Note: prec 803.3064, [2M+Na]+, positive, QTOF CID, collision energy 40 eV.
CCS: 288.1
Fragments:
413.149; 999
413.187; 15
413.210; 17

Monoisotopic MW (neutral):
390.1580
Elemental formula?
C23H22N2O4
